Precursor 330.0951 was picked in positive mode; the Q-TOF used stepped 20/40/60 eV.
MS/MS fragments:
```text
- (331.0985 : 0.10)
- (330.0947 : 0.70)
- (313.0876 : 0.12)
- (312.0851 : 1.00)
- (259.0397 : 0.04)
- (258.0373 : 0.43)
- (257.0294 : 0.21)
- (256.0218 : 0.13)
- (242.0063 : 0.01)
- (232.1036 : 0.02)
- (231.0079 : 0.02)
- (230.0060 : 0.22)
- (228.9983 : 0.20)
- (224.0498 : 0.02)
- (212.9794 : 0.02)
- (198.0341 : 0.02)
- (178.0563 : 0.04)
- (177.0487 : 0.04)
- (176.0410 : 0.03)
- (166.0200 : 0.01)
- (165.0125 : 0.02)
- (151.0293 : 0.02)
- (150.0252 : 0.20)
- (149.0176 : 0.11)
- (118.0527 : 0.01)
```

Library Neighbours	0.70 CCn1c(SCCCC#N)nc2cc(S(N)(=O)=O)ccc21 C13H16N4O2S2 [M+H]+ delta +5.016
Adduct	[M+H]+
Formula	C13H19N3O3S2
Groups	alcohol; sulfonamide; thioether; benzene ring; imidazole
Smiles	CCn1c(SCC(C)(C)O)nc2cc(S(N)(=O)=O)ccc21
